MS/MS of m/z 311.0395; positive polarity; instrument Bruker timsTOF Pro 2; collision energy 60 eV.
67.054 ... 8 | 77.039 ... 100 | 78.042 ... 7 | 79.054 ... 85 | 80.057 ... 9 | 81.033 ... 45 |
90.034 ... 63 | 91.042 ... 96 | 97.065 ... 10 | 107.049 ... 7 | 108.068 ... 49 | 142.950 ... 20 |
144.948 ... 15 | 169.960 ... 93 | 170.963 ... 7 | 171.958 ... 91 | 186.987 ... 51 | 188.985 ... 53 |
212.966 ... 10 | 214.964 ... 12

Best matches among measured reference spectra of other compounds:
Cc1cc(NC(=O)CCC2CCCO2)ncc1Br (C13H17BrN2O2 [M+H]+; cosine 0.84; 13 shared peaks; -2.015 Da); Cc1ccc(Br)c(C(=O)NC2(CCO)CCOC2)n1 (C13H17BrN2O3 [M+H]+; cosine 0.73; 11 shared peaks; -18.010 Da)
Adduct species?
[M+H]+
Monoisotopic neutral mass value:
310.0317
Best-fit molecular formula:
C13H15BrN2O2
Which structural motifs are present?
amide; pyridine; aryl bromide
Which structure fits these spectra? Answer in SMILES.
Cc1cc(Br)cnc1NC(=O)C1CC2CCC1O2
